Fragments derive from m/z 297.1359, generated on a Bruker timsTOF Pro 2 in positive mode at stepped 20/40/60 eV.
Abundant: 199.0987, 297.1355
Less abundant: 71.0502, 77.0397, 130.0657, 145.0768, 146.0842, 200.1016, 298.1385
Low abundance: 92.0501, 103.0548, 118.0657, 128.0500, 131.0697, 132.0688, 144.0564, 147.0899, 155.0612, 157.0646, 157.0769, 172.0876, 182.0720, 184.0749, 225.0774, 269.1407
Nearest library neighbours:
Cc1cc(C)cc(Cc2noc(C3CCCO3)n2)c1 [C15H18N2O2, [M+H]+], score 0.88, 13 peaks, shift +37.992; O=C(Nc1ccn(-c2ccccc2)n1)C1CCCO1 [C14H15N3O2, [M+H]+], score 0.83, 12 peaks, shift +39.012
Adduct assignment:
[M+H]+
Elemental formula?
C16H16N4O2
Major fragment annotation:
269.1407 C15H17N4O+; 199.0987 C11H11N4+; 182.0720 C11H8N3+; 155.0612 C10H7N2+; 77.0397 C6H5+; 71.0502 C4H7O+
Functional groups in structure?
amide; nitrile; benzene ring; pyrazole
What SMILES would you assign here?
Cc1c(C#N)nn(-c2ccccc2)c1NC(=O)C1CCCO1
